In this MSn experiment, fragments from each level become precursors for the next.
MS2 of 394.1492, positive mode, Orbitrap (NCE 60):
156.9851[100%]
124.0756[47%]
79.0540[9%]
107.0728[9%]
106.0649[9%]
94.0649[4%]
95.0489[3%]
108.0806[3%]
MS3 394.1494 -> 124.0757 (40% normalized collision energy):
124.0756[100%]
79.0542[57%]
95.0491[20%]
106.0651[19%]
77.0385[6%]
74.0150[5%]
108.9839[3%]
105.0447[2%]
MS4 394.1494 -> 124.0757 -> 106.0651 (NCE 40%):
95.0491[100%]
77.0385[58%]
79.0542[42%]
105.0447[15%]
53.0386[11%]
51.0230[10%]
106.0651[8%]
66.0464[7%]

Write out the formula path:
C20H23ClF2N3O+ -(C13H13ClF2N2)-> C7H10NO+ -(H2O)-> C7H8N+
Q: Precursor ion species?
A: [M+H]+
Q: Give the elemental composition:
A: C20H22ClF2N3O
Q: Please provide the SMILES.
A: Cc1ccc(CNCC2(F)CCN(C(=O)c3ccc(F)c(Cl)c3)CC2)nc1
Q: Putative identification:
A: Befiradol
